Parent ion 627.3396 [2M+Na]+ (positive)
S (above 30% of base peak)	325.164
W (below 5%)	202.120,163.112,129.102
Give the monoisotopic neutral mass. 302.1743
Formula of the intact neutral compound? C16H22N4O2
Connectivity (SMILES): COc1ccc(C(NC(=O)Nc2ccn(C)n2)C(C)C)cc1
What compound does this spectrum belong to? 1-[1-(4-methoxyphenyl)-2-methylpropyl]-3-(1-methyl-1H-pyrazol-3-yl)urea
Which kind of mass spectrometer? Bruker timsTOF Pro 2
Energy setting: 40 eV
CCS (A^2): 252.1
